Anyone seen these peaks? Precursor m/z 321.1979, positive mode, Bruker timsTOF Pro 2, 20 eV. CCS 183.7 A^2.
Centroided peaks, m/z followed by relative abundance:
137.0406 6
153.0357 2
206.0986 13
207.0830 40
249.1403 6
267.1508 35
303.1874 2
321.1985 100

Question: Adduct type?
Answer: [M+H]+
Question: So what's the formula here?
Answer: C18H25FN2O2
Question: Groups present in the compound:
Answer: amide; secondary amine; benzene ring; pyrrolidine; aryl fluoride
Question: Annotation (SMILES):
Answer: CNCC1CCN(C(=O)c2ccc(F)c(COCC3CC3)c2)C1
Question: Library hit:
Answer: [(1-{3-[(cyclopropylmethoxy)methyl]-4-fluorobenzoyl}pyrrolidin-3-yl)methyl](methyl)amine
